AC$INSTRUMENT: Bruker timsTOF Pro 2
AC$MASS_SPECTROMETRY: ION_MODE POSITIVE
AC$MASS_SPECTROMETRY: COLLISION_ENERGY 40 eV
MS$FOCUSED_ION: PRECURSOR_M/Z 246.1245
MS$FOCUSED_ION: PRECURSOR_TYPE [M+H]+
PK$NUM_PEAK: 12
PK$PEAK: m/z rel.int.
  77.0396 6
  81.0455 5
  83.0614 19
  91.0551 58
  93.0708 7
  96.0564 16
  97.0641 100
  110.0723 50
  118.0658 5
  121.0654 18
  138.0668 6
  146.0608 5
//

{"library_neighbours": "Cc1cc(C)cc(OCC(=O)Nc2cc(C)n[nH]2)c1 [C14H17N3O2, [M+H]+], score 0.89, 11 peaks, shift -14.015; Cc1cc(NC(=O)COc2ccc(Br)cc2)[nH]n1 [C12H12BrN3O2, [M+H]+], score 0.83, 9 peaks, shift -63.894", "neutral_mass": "245.1164", "candidate_formulas": "C10H16FN3O3 (-1.4 ppm), C13H15N3O2 (+3.3 ppm), C11H20NO3P (-3.5 ppm); 10 CHNOPSFCl formulas within 10 ppm", "formula": "C13H15N3O2", "precursor_ion": "C13H16N3O2+", "fragments": "110.0723 C5H8N3+; 91.0551 C7H7+; 83.0614 C4H7N2+", "diagnostic_ions": "77.0396 = phenyl", "groups": "amide; benzene ring; pyrazole", "smiles": "Cc1cccc(OCC(=O)Nc2cc(C)n[nH]2)c1"}
